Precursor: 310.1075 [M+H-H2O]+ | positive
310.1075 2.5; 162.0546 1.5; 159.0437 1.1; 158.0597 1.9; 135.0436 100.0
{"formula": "C18H17NO5", "rdbe": "11", "smiles": "o1cccc1-c1ccc(C(O)CNC(=O)c2cccc(OC)c2)o1", "instrument": "Orbitrap ID-X", "collision_energy": "NCE 20%"}
